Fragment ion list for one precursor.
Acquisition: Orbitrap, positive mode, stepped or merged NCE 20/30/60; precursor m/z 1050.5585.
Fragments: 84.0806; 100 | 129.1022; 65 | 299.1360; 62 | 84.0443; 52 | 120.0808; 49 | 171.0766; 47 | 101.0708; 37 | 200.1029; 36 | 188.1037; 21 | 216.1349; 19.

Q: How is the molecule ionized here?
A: [M+H]+
Q: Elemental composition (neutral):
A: C46H75N13O15
Q: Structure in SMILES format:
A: C(CCCCN)(NC(=O)C(CO)NC(=O)C(Cc1ccccc1)NC(=O)C(CCC(N)=O)NC(=O)C(C)NC(=O)CNC(C)=O)C(=O)NC(C(=O)NC(C)C(=O)NC(C)C(=O)NC(CCCCN)C(=O)O)C(C)O
